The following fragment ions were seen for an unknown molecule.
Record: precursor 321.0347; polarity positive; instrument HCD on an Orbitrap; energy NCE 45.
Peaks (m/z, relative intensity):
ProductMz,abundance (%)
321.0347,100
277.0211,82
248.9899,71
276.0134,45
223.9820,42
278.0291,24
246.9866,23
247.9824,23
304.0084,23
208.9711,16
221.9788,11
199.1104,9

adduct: [M+H]+
formula: C13H13BrN4O
name: 1-(6-bromoquinazolin-4-yl)pyrrolidine-2-carboxamide
smiles: NC(=O)C1CCCN1c1ncnc2ccc(Br)cc12
